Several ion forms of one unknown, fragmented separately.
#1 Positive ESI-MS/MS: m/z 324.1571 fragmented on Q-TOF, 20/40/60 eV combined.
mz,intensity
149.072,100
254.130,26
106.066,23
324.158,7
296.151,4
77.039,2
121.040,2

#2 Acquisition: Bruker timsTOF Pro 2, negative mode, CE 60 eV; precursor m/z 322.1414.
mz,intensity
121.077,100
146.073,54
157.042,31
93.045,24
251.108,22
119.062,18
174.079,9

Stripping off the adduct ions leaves 323.1498 from 324.1571 as [M+H]+; 323.1487 from 322.1414 as [M-H]-.
Formula	C16H17N7O
Fragments	from the [M-H]- precursor, 174.079 C8H8N5-; 146.073 C8H8N3-; 121.077 C7H9N2-; 119.062 C7H7N2-; 93.045 C5H5N2-
Smiles	O=C(Nc1ccc(Cc2nnn[nH]2)cc1)c1[nH]nc2c1CCCC2
Name	N-{4-[(1H-1,2,3,4-tetrazol-5-yl)methyl]phenyl}-4,5,6,7-tetrahydro-2H-indazole-3-carboxamide
